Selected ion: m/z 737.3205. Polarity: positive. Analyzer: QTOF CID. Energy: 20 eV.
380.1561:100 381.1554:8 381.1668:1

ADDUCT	[2M+Na]+
FORMULA	C17H22F3N3O2
